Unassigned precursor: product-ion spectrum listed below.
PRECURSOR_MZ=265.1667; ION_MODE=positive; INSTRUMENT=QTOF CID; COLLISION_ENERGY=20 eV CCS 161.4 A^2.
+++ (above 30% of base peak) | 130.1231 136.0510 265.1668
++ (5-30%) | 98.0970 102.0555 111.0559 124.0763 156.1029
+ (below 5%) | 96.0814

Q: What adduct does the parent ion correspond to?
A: [M+H]+
Q: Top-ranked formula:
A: C13H20N4O2
Q: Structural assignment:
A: C1CC(COC)CN(C(=O)Nc2ccnc(C)n2)C1
